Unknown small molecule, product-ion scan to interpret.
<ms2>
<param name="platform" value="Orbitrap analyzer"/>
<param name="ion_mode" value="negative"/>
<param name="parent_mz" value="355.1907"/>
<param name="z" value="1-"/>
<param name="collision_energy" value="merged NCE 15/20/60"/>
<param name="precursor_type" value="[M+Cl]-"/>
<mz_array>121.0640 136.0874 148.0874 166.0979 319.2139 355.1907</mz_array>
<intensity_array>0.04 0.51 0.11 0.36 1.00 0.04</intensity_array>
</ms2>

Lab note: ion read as [M+Cl]-, so M = 355.1907 - 34.9694 = 320.2213 Da.
Accurate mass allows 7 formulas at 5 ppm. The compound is C17H28N4O2 (+0.2 ppm, 6 rings plus double bonds).
Annotated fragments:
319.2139 C17H27N4O2-, loss of hydrogen chloride (ClH)
166.0979 C8H12N3O-, loss of C9H16ClNO
148.0874 C8H10N3-, loss of C9H18ClNO2
136.0874 C7H10N3-, loss of C10H18ClNO2
121.0640 C6H7N3-, loss of C11H21ClNO2
Q: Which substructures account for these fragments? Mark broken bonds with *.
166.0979 *Cc1nc(C2CCOCC2)n[nH]1
This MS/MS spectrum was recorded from O=C(Cc1nc(C2CCOCC2)n[nH]1)NCCCC1CCCC1, which has the formula C17H28N4O2.
